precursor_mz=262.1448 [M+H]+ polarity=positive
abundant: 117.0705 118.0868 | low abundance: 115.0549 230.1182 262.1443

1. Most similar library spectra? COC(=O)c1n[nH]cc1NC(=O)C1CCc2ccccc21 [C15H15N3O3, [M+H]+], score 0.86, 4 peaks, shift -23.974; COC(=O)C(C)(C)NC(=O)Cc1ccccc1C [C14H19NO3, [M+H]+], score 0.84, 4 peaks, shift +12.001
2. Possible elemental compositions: C8H19N7OS (+1.3 ppm), C15H19NO3 (+3.9 ppm), C13H16FN5 (-5.6 ppm), C12H23NO3S (-9.0 ppm); 11 CHNOPSFCl formulas within 10 ppm
3. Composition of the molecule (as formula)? C15H19NO3
4. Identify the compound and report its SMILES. COC(=O)C(C)N(C)C(=O)C1CCc2ccccc21
5. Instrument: Bruker timsTOF Pro 2
6. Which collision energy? 20 eV
7. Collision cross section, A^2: 158.3
